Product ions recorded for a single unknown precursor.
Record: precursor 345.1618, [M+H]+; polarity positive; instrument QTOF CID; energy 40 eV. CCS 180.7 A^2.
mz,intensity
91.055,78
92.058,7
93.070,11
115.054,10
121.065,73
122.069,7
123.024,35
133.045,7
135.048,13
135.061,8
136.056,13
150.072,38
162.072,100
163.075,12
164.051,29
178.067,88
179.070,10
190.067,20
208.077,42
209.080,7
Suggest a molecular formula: C19H21FN2O3
Suggested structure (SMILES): COc1ccccc1CNC(=O)c1cc(F)ccc1N1CCOCC1
